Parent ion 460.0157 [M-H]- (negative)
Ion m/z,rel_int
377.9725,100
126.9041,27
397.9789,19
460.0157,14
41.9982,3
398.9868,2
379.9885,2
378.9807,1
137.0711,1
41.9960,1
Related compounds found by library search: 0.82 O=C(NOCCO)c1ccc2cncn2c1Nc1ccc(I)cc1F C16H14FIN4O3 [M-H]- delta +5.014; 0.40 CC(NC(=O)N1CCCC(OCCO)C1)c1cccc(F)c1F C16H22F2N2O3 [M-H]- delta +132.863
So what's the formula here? C16H17FIN3O4
Major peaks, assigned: 397.9789 C14H10FIN3O2-
What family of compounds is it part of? Organoheterocyclic compounds > Pyridines and derivatives > Pyridinecarboxylic acids and derivatives
Please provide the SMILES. O=C(NOCCO)c1cc(C)c(=O)n(C)c1Nc1ccc(I)cc1F
Instrument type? Orbitrap ID-X
Collision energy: NCE 20
